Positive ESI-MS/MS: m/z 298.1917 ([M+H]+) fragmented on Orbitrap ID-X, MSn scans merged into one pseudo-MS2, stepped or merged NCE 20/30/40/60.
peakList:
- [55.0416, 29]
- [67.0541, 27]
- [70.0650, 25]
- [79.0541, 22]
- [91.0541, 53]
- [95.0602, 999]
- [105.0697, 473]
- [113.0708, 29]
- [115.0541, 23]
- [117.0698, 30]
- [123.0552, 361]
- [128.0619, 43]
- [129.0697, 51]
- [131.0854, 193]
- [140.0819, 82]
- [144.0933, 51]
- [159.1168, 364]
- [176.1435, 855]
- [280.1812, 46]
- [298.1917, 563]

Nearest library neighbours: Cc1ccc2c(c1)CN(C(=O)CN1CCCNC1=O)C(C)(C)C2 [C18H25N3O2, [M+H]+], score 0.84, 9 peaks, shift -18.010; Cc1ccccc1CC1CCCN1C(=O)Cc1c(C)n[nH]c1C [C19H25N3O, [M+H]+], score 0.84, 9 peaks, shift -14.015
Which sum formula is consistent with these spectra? C18H23N3O
Composition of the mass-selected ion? C18H24N3O+
Major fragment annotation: 176.1435 C12H18N+, 159.1168 C12H15+, 123.0552 C6H7N2O+, 105.0697 C8H9+, 95.0602 C5H7N2+
Diagnostic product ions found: 91.0541 = benzyl/tropylium
RDBE: 9
Propose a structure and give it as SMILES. c1cc(C)ccc1C1CCCCN1C(=O)Cc1ccn(C)n1
